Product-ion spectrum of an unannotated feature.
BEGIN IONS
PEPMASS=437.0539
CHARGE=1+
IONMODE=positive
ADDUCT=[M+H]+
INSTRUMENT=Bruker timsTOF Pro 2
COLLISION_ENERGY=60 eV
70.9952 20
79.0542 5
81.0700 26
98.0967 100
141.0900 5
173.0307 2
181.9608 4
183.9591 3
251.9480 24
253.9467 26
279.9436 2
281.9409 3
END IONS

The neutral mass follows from [M+H]+ as 437.0539 - 1.0073 = 436.0466 Da.
Allowing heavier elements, C19H21BrN2O3S fits at +2.3 ppm (RDBE 10).
Breaking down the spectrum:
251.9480 C10H7BrNS+, loss of C9H15NO3
141.0900 C8H13O2+, loss of C11H9BrN2OS
98.0967 C6H12N+, loss of C13H10BrNO3S
81.0700 C6H9+, loss of C13H13BrN2O3S
79.0542 C6H7+, loss of C13H15BrN2O3S
These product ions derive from COC(=O)C1(NC(=O)Cc2csc(-c3cccc(Br)c3)n2)CCCCC1, molecular formula C19H21BrN2O3S.
